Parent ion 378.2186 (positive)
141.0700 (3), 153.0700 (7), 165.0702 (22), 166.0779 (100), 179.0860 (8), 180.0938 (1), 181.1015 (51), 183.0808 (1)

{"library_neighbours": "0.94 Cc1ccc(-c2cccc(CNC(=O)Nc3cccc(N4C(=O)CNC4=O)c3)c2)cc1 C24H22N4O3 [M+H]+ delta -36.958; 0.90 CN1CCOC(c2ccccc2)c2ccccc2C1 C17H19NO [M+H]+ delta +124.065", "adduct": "[M+H]+", "candidate_formulas": "C21H32NO3P (-1.7 ppm), C15H29ClFN7O (+1.9 ppm), C23H27N3O2 (+2.6 ppm), C13H25F2N9O2 (+3.7 ppm); 24 CHNOPSFCl formulas within 5 ppm", "formula": "C23H27N3O2", "fragments": "181.1015 C14H13+; 179.0860 C14H11+; 166.0779 C13H10+; 165.0702 C13H9+; 153.0700 C12H9+", "smiles": "COc1nc(OCc2cccc(-c3ccccc3)c2C)ccc1CNCCN", "instrument": "Orbitrap ID-X", "collision_energy": "NCE 60%"}
